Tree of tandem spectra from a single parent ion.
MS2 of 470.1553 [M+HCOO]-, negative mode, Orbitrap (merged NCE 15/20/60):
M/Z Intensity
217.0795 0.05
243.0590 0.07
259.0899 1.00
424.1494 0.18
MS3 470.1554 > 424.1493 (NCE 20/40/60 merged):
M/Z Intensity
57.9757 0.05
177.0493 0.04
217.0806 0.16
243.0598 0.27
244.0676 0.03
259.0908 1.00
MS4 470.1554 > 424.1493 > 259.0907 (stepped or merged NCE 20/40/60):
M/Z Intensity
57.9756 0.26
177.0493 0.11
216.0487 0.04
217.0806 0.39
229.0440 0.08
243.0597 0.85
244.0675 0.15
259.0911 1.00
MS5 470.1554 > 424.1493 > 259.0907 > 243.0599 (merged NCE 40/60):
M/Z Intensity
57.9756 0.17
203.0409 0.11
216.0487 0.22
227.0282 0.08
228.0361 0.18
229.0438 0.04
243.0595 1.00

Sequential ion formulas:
C24H25FN3O4S- -(CH2O2)-> C23H23FN3O2S- -(C9H8FNO)-> C14H15N2OS- -(CH4)-> C13H11N2OS-
Assigned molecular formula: C23H24FN3O2S
Candidate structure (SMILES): CCc1c(C#N)c(SCCC(=O)Nc2ccc(F)cc2)nc2c1C(=O)CC(C)(C)C2
